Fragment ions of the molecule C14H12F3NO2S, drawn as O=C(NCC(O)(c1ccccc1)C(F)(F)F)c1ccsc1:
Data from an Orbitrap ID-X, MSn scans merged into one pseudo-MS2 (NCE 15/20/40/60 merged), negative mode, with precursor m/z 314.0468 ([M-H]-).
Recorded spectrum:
W (0-5%): 201.038; 210.056; 211.064; 216.049; 226.033; 314.047 | M (5-30%): 56.980; 68.995; 110.007; 132.045; 138.002; 160.040 | S (30-100%): 41.998; 82.996; 139.010; 244.044
